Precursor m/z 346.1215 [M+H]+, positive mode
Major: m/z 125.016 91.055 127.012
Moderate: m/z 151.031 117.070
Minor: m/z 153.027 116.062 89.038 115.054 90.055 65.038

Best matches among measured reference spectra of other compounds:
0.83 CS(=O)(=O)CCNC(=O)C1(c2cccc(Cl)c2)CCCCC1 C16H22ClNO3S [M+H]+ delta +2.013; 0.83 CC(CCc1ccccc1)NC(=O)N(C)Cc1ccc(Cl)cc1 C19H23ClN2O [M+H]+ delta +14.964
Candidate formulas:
C19H20ClNO3 (+3.0 ppm), C16H24ClNO3S (-6.7 ppm), C13H20F4NO3P (+7.3 ppm); 74 CHNOPSFCl formulas within 10 ppm
Composition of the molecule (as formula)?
C19H20ClNO3
Identify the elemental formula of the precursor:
C19H21ClNO3+
Which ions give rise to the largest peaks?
151.031 C9H8Cl+; 125.016 C7H6Cl+; 117.070 C9H9+; 91.055 C7H7+
Name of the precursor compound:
(2R)-2-{2-[(4-chlorophenyl)methyl]-3-phenylpropanamido}propanoic acid
Structure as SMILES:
c1cc(Cl)ccc1CC(Cc1ccccc1)C(=O)NC(C)C(=O)O
Which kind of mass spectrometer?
Bruker timsTOF Pro 2
Energy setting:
40 eV
CCS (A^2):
179.3
